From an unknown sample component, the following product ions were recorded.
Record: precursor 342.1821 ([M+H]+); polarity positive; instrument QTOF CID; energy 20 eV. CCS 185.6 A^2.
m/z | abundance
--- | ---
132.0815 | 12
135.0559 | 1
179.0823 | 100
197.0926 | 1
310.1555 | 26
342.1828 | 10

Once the [M+H]+ adduct is accounted for, M = 342.1821 - 1.0073 = 341.1748 Da.
Formula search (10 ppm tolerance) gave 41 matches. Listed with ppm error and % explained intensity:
C12H23N9OS +0.6 ppm, 100%
C16H24FN3O4 -0.8 ppm, 100%
C17H28NO4P -2.3 ppm, 100%
C19H23N3O3 +2.6 ppm, 100%
Tie-break: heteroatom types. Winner C19H23N3O3 (+2.6 ppm, RDBE 10); runner-up C12H23N9OS needs more element kinds.
Taking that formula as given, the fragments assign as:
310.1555 C18H20N3O2+, loss of methanol (CH4O)
179.0823 C9H11N2O2+, loss of C10H13NO
132.0815 C9H10N+, loss of C10H14N2O3
Which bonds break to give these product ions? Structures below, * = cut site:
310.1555 *C1(c2ccccc2)CN(C(=O)c2n[nH]c3c2CC(C)OC3C)C1
179.0823 *C(=O)c1n[nH]c2c1CC(C)OC2C
132.0815 *N1CC(*)(c2ccccc2)C1
Solution: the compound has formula C19H23N3O3 and SMILES O=C(c1n[nH]c2c1CC(C)OC2C)N1CC(OC)(c2ccccc2)C1.
Stereochemical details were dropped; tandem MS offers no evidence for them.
